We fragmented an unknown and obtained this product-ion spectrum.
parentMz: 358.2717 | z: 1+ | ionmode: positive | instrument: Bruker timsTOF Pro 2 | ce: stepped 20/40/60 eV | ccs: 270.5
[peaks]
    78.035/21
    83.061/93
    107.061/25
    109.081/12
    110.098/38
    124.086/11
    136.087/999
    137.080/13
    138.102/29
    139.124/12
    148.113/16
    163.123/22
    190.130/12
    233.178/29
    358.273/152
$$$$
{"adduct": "[M+H]+", "formula": "C19H31N7", "smiles": "CN(Cc1cnc(N(C)C)nc1)CC1CCCN(C)C1c1cncn1C"}
